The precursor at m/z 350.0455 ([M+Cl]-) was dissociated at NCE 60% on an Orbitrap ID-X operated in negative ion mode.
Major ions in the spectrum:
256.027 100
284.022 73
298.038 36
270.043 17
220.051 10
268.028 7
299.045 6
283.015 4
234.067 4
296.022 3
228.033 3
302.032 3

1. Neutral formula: C16H14ClN3O2
2. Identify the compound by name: Tyrphostin
3. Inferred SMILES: COc1cc2ncnc(Nc3cccc(Cl)c3)c2cc1OC
